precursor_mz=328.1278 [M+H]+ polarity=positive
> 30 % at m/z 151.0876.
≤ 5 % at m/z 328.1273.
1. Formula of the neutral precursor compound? C15H16F3N3O2
2. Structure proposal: c1c(C(=O)Nc2cc(F)ccc2OC(F)F)nn(C)c1C(C)C
3. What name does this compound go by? N-[2-(difluoromethoxy)-5-fluorophenyl]-1-methyl-5-(propan-2-yl)-1H-pyrazole-3-carboxamide
4. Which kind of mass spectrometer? Bruker timsTOF Pro 2
5. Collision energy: 20 eV
6. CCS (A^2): 250.6
